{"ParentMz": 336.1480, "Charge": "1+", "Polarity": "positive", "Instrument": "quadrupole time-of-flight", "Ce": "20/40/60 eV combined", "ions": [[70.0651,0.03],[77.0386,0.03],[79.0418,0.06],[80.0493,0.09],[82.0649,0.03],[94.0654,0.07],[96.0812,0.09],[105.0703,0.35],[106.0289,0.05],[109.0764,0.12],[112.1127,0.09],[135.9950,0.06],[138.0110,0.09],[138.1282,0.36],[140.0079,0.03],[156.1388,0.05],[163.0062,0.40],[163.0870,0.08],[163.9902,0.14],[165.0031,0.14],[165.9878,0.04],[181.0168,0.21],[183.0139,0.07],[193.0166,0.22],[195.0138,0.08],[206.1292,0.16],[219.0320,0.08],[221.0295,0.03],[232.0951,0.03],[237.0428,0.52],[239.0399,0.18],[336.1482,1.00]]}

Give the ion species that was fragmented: [M+H]+
Ion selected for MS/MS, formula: C17H23ClN3O2+
Major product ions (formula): 237.0428 C11H10ClN2O2+; 193.0166 C9H6ClN2O+; 163.0062 C8H4ClN2+; 138.1282 C9H16N+; 105.0703 C8H9+
What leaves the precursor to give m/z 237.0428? C6H13N
From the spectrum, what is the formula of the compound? C17H22ClN3O2
Rings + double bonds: 8
Output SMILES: CC1CCN(CC(O)Cn2cnc3ccc(Cl)cc3c2=O)CC1
